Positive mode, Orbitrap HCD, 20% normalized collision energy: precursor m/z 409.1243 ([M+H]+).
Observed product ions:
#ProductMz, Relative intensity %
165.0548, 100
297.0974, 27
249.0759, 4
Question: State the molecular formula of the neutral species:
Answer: C18H20N2O9
Question: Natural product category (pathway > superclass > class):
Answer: Carbohydrates; Nucleosides; Pyrimidine nucleos(t)ides
Question: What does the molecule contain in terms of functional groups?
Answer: ester, phenol, alcohol, methoxy, benzene ring, pyrimidine
Question: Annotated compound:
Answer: Kipukasin H
Question: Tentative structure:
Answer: c1(O)cc(C)c(C(=O)OC2C(O)C(CO)OC2n2ccc(=O)[nH]c2=O)c(OC)c1
Question: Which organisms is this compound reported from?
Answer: Aspergillus versicolor
